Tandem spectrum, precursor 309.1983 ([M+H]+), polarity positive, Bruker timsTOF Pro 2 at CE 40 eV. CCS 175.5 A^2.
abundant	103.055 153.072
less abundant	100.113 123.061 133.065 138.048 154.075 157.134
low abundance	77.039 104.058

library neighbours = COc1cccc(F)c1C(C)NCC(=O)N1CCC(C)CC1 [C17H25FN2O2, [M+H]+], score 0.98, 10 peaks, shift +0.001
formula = C17H25FN2O2
fragments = 157.134 C8H17N2O+; 153.072 C9H10FO+; 138.048 C8H7FO+; 123.061 C8H8F+; 100.113 C6H14N+
smiles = COc1cccc(F)c1C(C)NCC(=O)N1CCCC(C)C1
name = 2-{[1-(2-fluoro-6-methoxyphenyl)ethyl]amino}-1-(3-methylpiperidin-1-yl)ethan-1-one
